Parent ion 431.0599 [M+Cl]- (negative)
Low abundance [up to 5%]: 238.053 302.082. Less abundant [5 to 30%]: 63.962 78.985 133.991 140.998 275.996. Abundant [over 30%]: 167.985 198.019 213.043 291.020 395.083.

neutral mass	396.0911
formula	C18H21ClN2O4S
fragments	395.083 C18H20ClN2O4S-, 238.053 C11H12NO3S-, 213.043 C9H10ClN2O2-, 167.985 C7H3ClNO2-, 133.991 C3H4NO3S-, 78.985 CH3O2S-, 63.962 O2S-
neutral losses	ClH (hydrogen chloride) to 395.083
smiles	c1c(NC(=O)CN(CCc2ccccc2)S(C)(=O)=O)ccc(OC)c1Cl
instrument	Orbitrap ID-X
collision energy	stepped or merged NCE 15/20/60
